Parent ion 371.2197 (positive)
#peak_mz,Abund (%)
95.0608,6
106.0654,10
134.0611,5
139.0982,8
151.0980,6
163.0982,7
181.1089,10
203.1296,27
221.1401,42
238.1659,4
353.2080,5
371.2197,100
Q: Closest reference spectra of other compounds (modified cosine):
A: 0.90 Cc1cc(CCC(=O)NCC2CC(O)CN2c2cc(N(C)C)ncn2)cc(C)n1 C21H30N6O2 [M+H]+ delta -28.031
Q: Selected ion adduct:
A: [M+H]+
Q: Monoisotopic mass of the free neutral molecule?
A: 370.2117
Q: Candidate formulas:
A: C19H26N6O2 (+1.9 ppm), C14H26F4N6O (+5.4 ppm), C16H32F2N2O3S (+6.1 ppm); 50 CHNOPSFCl formulas within 10 ppm
Q: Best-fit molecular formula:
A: C19H26N6O2
Q: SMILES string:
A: CN(C)c1cc(N2CC(O)CC2CNC(=O)CCc2ccncc2)ncn1
Q: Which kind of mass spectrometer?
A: Bruker timsTOF Pro 2
Q: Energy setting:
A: 20/40/60 eV combined
Q: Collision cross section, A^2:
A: 189.2
